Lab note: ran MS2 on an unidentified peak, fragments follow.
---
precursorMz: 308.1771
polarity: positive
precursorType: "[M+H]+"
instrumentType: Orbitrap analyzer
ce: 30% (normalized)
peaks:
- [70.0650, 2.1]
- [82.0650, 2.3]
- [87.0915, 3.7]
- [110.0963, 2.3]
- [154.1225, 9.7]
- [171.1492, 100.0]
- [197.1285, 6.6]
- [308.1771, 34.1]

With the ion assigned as [M+H]+, the free molecule has mass 308.1771 - 1.0073 = 307.1698.
9 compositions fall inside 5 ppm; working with C16H22FN3O2 (+0.7 ppm; RDBE 7).
With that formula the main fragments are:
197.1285 C10H17N2O2+, loss of C6H6FN
171.1492 C9H19N2O+, loss of C7H4FNO
154.1225 C9H16NO+, loss of C7H7FN2O
87.0915 C4H11N2+, loss of C12H12FNO2
Explained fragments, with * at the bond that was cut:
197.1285 *C(=O)NC1CCN(C2CCOCC2)C1
171.1492 *NC1CCN(C2CCOCC2)C1
154.1225 *C1CCN(C2CCOCC2)C1
87.0915 *NC1CCN(*)C1
In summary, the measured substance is O=C(Nc1ccccc1F)NC1CCN(C2CCOCC2)C1, of composition C16H22FN3O2.
